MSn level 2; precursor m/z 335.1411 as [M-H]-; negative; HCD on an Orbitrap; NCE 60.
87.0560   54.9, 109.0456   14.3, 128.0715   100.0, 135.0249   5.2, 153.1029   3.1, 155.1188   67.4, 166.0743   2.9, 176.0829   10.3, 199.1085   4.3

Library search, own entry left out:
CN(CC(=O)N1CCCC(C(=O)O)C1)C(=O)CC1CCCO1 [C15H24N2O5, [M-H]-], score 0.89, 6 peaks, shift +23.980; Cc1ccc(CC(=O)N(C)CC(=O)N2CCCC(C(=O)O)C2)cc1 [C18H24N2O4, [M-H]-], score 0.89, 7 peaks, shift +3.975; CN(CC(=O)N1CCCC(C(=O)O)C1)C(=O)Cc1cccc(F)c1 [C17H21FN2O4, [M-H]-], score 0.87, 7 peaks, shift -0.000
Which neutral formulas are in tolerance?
C17H21FN2O4 (-0.5 ppm), C18H25O4P (-2.0 ppm), C20H20N2O3 (+2.9 ppm), C18H17FN6 (-4.5 ppm), C8H20F4N8S (+4.8 ppm); 29 CHNOPSFCl formulas within 5 ppm
Formula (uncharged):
C17H21FN2O4
Exercise: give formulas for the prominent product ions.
199.1085 C9H15N2O3-; 155.1188 C8H15N2O-; 153.1029 C8H13N2O-; 135.0249 C8H4FO-; 128.0715 C6H10NO2-; 109.0456 C7H6F-; 87.0560 C3H7N2O-
For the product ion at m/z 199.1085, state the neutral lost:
C8H5FO
Contained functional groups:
carboxylic acid; amide; benzene ring; piperidine; aryl fluoride
Which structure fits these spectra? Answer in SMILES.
C(C(=O)N(C)CC(=O)N1CCCC(C(=O)O)C1)c1ccccc1F
